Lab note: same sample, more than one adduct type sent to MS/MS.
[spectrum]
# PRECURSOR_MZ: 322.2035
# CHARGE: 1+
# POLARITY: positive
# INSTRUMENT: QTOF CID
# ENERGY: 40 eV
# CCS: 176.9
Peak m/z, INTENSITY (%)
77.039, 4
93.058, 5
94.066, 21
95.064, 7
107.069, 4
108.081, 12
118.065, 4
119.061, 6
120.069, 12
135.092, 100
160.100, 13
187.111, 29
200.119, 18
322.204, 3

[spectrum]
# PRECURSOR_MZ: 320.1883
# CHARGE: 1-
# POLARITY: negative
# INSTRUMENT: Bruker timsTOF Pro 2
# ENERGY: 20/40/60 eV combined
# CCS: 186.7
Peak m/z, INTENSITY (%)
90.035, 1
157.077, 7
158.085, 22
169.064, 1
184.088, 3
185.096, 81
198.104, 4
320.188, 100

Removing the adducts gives 321.1962 from 322.2035 as [M+H]+, 321.1956 from 320.1883 as [M-H]-.
formula	C19H23N5
fragments	from the [M+H]+ precursor, 200.119 C12H14N3+, 187.111 C11H13N3+, 135.092 C8H11N2+, 108.081 C7H10N+, 94.066 C6H8N+
smiles	Cc1nc(-c2cccc(NCc3cn(C)nc3C3CC3)c2)[nH]c1C
